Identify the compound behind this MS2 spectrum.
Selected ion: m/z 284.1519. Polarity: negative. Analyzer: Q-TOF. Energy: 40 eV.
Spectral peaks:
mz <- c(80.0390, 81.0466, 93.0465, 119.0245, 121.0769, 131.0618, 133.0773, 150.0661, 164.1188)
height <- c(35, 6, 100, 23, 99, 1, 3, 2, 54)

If [M-H]- is correct, the neutral compound is 284.1519 + 1.0073 = 285.1592 Da.
Filtering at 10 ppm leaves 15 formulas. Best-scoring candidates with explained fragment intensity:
C15H19N5O +0.8 ppm, 100%
C12H20FN5O2 -3.2 ppm, 100%
C13H24N3O2P -5.0 ppm, 100%
C14H24ClN3O -5.7 ppm, 92%
C9H21F2N5O3 -7.3 ppm, 44%
Tied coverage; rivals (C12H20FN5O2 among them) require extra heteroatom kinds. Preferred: C15H19N5O, +0.8 ppm, RDBE 9.
Explaining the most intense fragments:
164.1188 C9H14N3-, loss of C6H4N2O
133.0773 C8H9N2-, loss of C7H9N3O
121.0769 C7H9N2-, loss of C8H9N3O
119.0245 C6H3N2O-, loss of C9H15N3
93.0465 C5H5N2-, loss of C10H13N3O
81.0466 C4H5N2-, loss of C11H13N3O
80.0390 C4H4N2-, loss of C11H14N3O
Our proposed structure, CN(CC1CCc2nccn2C1)C(=O)Nc1ccncc1, matches the formula C15H19N5O.
